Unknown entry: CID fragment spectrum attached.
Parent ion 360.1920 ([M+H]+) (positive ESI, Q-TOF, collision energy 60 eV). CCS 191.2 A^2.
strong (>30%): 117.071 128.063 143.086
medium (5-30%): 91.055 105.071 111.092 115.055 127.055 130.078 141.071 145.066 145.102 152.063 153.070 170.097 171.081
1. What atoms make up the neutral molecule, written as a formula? C19H25N3O4
2. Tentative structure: NC(=O)C1CCC(NC(=O)N2CCC(c3ccccc3C(=O)O)CC2)C1
3. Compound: rac-2-(1-{[(1R,3S)-3-carbamoylcyclopentyl]carbamoyl}piperidin-4-yl)benzoic acid
